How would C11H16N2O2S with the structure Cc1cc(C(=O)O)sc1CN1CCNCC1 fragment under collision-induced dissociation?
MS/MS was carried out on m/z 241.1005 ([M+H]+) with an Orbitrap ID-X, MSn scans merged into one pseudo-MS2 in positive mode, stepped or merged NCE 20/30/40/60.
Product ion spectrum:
44.979 : 12; 65.038 : 14; 67.054 : 12; 95.049 : 8; 111.026 : 15; 127.021 : 35; 155.016 : 100; 241.101 : 6
